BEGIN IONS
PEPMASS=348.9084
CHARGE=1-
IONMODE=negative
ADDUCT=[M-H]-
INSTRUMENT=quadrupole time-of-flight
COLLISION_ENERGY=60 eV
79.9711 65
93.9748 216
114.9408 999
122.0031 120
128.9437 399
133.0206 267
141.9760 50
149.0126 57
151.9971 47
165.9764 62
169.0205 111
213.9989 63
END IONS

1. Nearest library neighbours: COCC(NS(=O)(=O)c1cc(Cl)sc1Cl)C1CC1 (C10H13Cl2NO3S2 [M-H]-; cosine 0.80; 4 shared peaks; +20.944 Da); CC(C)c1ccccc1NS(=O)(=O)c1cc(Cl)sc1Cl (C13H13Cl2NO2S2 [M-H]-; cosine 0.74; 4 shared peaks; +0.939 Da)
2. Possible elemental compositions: C11H5Cl2FN2O2S2 (+0.9 ppm), C8HF2N4O4PS2 (+3.4 ppm), C14H4Cl2N2OS2 (+4.2 ppm), C9H4Cl2F3O5P (+8.9 ppm), C11H4ClFO6S2 (+10.0 ppm); 43 CHNOPSFCl formulas within 10 ppm
3. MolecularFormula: C11H5Cl2FN2O2S2
4. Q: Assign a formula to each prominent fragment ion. 141.9760 C5HFNOS-, 133.0206 C7H2FN2-, 114.9408 C4ClS-
5. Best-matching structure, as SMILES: N#Cc1cc(F)ccc1NS(=O)(=O)c1cc(Cl)sc1Cl
